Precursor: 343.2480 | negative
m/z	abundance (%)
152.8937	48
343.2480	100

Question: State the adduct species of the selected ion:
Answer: [M-H]-
Question: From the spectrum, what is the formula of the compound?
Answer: C19H36O5
Question: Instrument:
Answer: Orbitrap ID-X
Question: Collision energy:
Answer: NCE 60
